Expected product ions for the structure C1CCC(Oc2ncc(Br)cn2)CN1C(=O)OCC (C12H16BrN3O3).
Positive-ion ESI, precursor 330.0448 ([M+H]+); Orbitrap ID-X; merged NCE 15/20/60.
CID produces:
**s [over 30%]** 84.081 [C5H10N+],156.102 [C8H14NO2+]
**m [5 to 30%]** 56.050 [C3H6N+],128.071 [C6H10NO2+]
**w [up to 5%]** 112.112 [C7H14N+]
